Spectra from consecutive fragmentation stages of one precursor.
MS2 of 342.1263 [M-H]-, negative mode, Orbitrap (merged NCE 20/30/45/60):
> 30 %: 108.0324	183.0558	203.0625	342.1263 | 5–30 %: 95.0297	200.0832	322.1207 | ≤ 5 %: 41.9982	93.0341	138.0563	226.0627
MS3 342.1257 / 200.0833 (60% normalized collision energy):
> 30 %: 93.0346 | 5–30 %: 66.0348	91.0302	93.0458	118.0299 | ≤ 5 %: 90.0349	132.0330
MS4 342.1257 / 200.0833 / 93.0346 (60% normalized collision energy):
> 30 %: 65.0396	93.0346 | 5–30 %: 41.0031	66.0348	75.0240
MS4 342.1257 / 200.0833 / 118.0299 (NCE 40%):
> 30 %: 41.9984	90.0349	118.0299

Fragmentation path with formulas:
C18H17FN3O3-, minus C7H7FO2 gives C11H10N3O-, minus C5H5N3 gives C6H5O-
C18H17FN3O3-, minus C7H7FO2 gives C11H10N3O-, minus C4H6N2 gives C7H4NO-
FORMULA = C18H18FN3O3
SMILES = O=C(CC1CCCC(=O)N1)Nc1ccc(Oc2ccccc2F)nc1
